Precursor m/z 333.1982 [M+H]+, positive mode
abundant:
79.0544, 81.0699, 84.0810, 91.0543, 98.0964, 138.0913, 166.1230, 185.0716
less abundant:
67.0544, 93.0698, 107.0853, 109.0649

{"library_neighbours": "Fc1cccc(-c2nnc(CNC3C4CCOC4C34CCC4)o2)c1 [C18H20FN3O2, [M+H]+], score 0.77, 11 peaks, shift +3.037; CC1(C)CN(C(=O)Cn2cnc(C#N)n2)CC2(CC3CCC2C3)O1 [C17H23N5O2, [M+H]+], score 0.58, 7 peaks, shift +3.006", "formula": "C19H25FN2O2", "fragments": "166.1230 C10H16NO+, 91.0543 C7H7+, 79.0544 C6H7+", "diagnostic_ions": "91.0543 = benzyl/tropylium", "rdbe": "8", "smiles": "NC(=O)C(CNC1C2CCOC2C12CCC2)Cc1ccc(F)cc1", "instrument": "Bruker timsTOF Pro 2", "collision_energy": "40 eV", "ccs": "174.1"}
